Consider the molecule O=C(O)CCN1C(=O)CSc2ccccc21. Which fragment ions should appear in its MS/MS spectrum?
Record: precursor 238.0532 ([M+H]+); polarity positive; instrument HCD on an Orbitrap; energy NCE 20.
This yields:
* 220.0424/63 C11H10NO2S+
* 178.0319/100 C9H8NOS+
* 166.0320/6 C8H8NOS+
* 150.0370/42 C8H8NS+
* 55.0178/8 C3H3O+
